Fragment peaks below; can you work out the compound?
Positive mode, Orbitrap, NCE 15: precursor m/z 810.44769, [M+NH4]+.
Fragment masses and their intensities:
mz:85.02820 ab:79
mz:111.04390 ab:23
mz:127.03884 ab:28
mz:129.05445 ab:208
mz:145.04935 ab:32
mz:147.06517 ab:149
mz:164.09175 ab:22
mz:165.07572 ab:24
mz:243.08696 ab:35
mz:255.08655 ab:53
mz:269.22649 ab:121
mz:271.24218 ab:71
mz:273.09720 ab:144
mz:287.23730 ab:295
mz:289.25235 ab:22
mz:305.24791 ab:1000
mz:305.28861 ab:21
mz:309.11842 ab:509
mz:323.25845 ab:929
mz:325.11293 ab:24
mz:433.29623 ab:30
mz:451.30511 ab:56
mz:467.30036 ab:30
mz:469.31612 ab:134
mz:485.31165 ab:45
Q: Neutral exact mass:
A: 792.4144
Q: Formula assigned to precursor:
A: C38H68NO17+
Q: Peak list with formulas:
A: 323.25845 C20H35O3+; 309.11842 C12H21O9+; 305.24791 C20H33O2+; 287.23730 C20H31O+; 129.05445 C6H9O3+
Q: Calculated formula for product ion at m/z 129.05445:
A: C6H9O3+
Q: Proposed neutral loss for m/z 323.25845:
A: C18H33NO14
Q: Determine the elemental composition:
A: C38H64O17
Q: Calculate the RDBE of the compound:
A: 7
Q: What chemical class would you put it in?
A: Lipids and lipid-like molecules > Prenol lipids > Terpene glycosides
Q: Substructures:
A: alcohol, glycoside
Q: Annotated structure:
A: CC1OC(OC2C(CO)OC(OC3CCC4(C)C5CCC(C)(C(CO)OC6OC(CO)C(O)C(O)C6O)CC5=CCC4C3(C)C)C(O)C2O)C(O)C(O)C1O
